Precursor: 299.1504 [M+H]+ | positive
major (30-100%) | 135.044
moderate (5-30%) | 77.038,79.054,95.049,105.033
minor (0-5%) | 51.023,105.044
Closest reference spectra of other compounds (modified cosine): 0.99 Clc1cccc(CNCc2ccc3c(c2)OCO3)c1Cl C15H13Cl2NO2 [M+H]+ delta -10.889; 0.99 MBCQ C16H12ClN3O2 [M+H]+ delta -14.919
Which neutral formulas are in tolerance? C8H20ClFN8O (-0.5 ppm), C16H18N4O2 (+0.5 ppm), C11H18F4N4O (+4.9 ppm); 14 CHNOPSFCl formulas within 5 ppm
MolecularFormula: C16H18N4O2
Mass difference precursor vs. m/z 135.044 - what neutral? C8H12N4
What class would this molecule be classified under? Organoheterocyclic compounds > Diazinanes > Piperazines
Output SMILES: n1cccnc1N1CCN(Cc2ccc3c(c2)OCO3)CC1
Name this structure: piribedil
Instrument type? Orbitrap ID-X
Collision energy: 60% (normalized)
